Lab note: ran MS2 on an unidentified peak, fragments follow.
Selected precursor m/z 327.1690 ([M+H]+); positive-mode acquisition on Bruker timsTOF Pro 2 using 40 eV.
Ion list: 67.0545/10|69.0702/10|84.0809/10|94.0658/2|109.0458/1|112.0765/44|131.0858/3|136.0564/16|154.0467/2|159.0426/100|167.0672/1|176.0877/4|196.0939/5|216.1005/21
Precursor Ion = C17H22F3N2O+
Formula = C17H21F3N2O
Rdbe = 7
Smiles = NC1CCC(C(=O)N(Cc2ccccc2C(F)(F)F)C2CC2)C1
